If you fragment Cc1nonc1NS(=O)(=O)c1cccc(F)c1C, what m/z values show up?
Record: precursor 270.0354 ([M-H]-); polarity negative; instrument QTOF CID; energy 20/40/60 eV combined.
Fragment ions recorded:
intense [above 30% of base peak]: 109.047 [C7H6F-]	173.008 [C7H6FO2S-]
moderate [5-30%]: 89.041	189.003	213.014	229.010
faint [below 5%]: 125.042	270.036 [C10H9FN3O3S-]
CCS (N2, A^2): 151.9
